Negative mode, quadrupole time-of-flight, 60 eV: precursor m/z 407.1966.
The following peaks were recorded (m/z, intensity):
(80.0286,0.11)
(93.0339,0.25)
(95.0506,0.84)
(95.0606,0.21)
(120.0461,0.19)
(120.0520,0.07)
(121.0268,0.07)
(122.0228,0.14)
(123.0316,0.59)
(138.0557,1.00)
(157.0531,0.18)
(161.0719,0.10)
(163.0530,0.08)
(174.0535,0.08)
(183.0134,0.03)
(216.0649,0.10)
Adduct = [M-H]-
Candidate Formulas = C24H28N2O4 (-2.5 ppm), C17H30F2N4O3S (+7.9 ppm), C13H29N8O5P (+9.9 ppm); 98 CHNOPSFCl formulas within 10 ppm
Formula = C24H28N2O4
Groups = amide; benzene ring; furan
Smiles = Cc1cc(C(=O)NCC(NC(=O)c2cc(C)oc2C)C(C)c2ccccc2)c(C)o1
